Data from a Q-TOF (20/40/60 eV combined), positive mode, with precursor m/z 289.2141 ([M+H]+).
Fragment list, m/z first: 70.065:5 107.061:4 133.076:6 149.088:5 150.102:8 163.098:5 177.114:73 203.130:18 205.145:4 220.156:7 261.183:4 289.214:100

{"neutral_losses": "C2H4 (ethylene) to 261.183", "formula": "C15H24N6", "smiles": "c1nc(NC2CC2)cc(N2CCN(C3CCNC3)CC2)n1", "name": "N-cyclopropyl-6-[4-(pyrrolidin-3-yl)piperazin-1-yl]pyrimidin-4-amine"}
